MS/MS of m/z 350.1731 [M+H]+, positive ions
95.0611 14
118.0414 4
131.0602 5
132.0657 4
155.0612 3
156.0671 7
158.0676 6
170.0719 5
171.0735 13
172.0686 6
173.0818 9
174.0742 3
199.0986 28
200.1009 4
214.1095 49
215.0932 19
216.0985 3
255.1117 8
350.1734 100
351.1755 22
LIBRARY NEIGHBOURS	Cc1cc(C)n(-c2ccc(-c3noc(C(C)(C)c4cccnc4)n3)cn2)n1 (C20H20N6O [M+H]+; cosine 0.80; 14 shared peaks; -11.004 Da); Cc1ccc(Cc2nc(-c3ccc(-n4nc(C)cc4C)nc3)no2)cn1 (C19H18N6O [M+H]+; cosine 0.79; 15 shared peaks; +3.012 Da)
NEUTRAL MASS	349.1651
FORMULA	C18H19N7O
FRAGMENTS	255.1117 C13H13N5O+, 214.1095 C11H12N5+, 95.0611 C5H7N2+
SMILES	Cc1cc(C)n(-c2ccc(-c3noc(CCc4cnn(C)c4)n3)cn2)n1
INSTRUMENT	Bruker timsTOF Pro 2
COLLISION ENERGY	stepped 20/40/60 eV
CCS	193.0
